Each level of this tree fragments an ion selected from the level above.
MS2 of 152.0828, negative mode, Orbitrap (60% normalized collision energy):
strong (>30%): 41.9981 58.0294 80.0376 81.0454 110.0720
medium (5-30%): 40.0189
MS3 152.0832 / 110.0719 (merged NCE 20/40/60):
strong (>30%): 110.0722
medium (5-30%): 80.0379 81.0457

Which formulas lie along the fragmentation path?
C7H10N3O-, minus C2H2O gives C5H8N3-
1. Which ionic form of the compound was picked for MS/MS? [M-H]-
2. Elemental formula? C7H11N3O
3. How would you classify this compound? Organic acids and derivatives > Carboxylic acids and derivatives > Carboxylic acid derivatives
4. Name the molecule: N-Acetylhistamine
5. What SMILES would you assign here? CC(=O)NCCc1cnc[nH]1
